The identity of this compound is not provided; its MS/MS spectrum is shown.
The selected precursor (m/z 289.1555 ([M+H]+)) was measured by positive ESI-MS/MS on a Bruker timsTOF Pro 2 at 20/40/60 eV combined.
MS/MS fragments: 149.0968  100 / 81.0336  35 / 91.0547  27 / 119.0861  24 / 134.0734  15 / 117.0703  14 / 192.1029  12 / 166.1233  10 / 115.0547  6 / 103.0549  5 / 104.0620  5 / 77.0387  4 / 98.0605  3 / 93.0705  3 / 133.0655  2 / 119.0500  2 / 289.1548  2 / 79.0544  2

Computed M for [M+H]+: 289.1555 - 1.0073 = 288.1482
21 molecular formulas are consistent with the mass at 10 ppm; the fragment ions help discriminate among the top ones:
C16H20N2O3 +2.9 ppm, 98%
C10H21N6O2P +6.5 ppm, 96%
C9H17FN8O2 +8.2 ppm, 98%
C11H18F2N6O -9.7 ppm, 93%
Result: C16H20N2O3 (+2.9 ppm, RDBE 8). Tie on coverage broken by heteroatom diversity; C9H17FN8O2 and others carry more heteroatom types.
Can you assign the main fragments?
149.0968 C10H13O+, loss of C6H8N2O2
134.0734 C9H10O+, loss of C7H11N2O2
119.0861 C9H11+, loss of C7H10N2O3
91.0547 C7H7+, loss of C9H14N2O3; benzyl/tropylium
81.0336 C5H5O+, loss of C11H16N2O2
Cleaved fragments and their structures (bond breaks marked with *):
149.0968 *CCc1cc(C)ccc1OC
134.0734 *Cc1cc(C)ccc1OC
119.0861 *CCc1cc(C)ccc1*
91.0547 *c1ccc(C)cc1*
We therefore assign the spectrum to COc1ccc(C)cc1CCNC(=O)NCc1ccco1, a compound of formula C16H20N2O3.
